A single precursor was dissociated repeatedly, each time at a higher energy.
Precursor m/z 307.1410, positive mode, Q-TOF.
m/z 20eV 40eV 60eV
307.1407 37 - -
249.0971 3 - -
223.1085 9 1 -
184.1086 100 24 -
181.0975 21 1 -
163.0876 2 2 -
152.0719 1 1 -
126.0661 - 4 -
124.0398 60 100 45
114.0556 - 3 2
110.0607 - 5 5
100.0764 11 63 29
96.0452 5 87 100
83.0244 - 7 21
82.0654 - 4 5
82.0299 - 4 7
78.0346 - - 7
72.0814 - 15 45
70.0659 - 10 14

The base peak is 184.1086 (C8H14N3O2+) when the collision energy is low and 96.0452 (C5H6NO+) when it is high.
{"adduct": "[M+H]+", "fragments": "184.1086 C8H14N3O2+, 181.0975 C9H13N2O2+, 124.0398 C6H6NO2+, 100.0764 C5H10NO+, 96.0452 C5H6NO+, 83.0244 C3H3N2O+, 72.0814 C4H10N+, 70.0659 C4H8N+", "formula": "C14H18N4O4", "smiles": "Cc1noc(C2CN(C(=O)Cc3cc(C)on3)CC(C)O2)n1"}
